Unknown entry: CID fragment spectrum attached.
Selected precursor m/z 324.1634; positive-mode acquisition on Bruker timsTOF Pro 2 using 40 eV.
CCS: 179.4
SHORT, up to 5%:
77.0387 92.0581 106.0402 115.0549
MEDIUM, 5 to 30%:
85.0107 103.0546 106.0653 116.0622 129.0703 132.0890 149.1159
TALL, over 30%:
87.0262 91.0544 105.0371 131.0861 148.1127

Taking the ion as [M+H]+, the neutral mass is 324.1634 - 1.0073 = 323.1561 Da.
Formula: C17H25NO3S, +1.9 ppm, RDBE 6 (one of 28 candidates at 10 ppm).
Fragment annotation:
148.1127 C10H14N+, loss of C7H12O3S
131.0861 C10H11+, loss of C7H15NO3S
116.0622 C9H8+, loss of C8H18NO3S
105.0371 C4H9OS+, loss of C13H17NO2
103.0546 C8H7+, loss of C9H19NO3S
91.0544 C7H7+, loss of C10H19NO3S
87.0262 C4H7S+, loss of C13H19NO3
Fragment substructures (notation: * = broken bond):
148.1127 *NCC1(c2ccccc2)CC1
131.0861 *CC1(c2ccccc2)CC1
116.0622 *C1(c2ccccc2)CC1
Record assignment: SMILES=CC(C)CS(=O)(=O)CCC(=O)NCC1(c2ccccc2)CC1; formula=C17H25NO3S
